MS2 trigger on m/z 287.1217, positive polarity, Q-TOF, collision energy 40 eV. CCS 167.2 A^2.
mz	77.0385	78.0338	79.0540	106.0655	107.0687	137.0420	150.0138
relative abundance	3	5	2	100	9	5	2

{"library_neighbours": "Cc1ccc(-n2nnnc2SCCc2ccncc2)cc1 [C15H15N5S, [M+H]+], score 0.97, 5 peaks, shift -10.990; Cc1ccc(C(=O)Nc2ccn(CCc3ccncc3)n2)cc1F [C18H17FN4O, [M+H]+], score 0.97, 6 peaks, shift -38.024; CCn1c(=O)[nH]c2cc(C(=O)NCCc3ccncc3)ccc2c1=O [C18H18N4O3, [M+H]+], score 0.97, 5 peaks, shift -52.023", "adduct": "[M+H]+", "formula": "C16H18N2OS", "smiles": "Cc1ccc(C2CC2C(=O)NCCc2cccnc2)s1", "name": "2-(5-methylthiophen-2-yl)-N-[2-(pyridin-3-yl)ethyl]cyclopropane-1-carboxamide"}
